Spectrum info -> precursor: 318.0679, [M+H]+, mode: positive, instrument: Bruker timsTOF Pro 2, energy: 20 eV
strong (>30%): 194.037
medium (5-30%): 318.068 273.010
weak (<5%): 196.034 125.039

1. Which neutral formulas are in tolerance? C9H10F2N7O2P (+1.4 ppm), C12H16ClN3O3S (+1.7 ppm), C15H12ClF4N (+3.7 ppm), C7H17Cl2N7OS (+4.4 ppm), C13H8F5N3O (+5.9 ppm); 67 CHNOPSFCl formulas within 10 ppm
2. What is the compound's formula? C12H16ClN3O3S
3. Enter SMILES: CN(C)S(=O)(=O)NC1CC(=O)N(c2ccccc2Cl)C1
